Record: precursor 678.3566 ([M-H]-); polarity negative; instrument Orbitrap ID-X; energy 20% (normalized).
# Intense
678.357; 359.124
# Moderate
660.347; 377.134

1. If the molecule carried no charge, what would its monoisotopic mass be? 679.3653
2. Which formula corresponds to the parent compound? C30H49N9O9
3. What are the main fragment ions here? 660.347 C30H46N9O8-, 359.124 C18H19N2O6-
4. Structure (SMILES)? CC(C)C(NC(=O)C(CC(=O)O)NC(=O)C(CCCCN)NC(=O)C(N)CCCN=C(N)N)C(=O)NC(Cc1ccc(O)cc1)C(=O)O
5. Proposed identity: Thymopentin
